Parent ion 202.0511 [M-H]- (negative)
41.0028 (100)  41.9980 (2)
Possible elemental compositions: C11H9NO3 (+0.7 ppm), C9H11F2NS (+1.7 ppm), C6H12F3NOS (-3.9 ppm), C6H10ClN5O (+4.9 ppm), C8H10FNO4 (-5.0 ppm). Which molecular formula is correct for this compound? C11H9NO3. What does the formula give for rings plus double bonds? 8. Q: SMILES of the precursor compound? Cc1ccc(-c2cc(C(=O)O)on2)cc1. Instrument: Orbitrap ID-X. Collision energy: NCE 60%.
